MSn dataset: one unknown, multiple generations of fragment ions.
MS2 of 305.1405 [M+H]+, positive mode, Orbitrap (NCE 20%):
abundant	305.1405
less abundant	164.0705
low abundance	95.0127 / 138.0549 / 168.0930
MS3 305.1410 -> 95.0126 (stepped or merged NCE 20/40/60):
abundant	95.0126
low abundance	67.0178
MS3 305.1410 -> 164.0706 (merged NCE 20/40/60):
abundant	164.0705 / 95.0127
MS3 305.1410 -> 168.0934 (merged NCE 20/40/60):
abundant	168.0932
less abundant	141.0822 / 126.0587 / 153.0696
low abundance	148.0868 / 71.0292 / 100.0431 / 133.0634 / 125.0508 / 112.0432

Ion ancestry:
C15H18FN4O2+ -(C10H15FN4)-> C5H3O2+
C15H18FN4O2+ -(C6H8FN3)-> C9H10NO2+
C15H18FN4O2+ -(C7H7NO2)-> C8H11FN3+
1. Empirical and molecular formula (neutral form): C15H17FN4O2
2. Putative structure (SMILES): CCc1ncnc(N2CCN(C(=O)c3ccco3)CC2)c1F
